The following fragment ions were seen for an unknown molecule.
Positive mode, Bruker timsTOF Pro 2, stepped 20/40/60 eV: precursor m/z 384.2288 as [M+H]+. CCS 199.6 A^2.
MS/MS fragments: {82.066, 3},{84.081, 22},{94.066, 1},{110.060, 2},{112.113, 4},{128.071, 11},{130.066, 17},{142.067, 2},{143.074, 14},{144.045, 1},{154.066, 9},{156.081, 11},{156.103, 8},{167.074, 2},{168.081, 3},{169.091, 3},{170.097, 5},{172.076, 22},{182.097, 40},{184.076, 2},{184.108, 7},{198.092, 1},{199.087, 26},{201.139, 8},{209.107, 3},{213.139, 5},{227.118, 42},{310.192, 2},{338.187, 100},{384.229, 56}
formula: C22H29N3O3
smiles: C1(c2c[nH]c3ccccc23)CCN(C(=O)C2CCCN(C(=O)OCC)C2)CC1
name: ethyl 3-[4-(1H-indol-3-yl)piperidine-1-carbonyl]piperidine-1-carboxylate
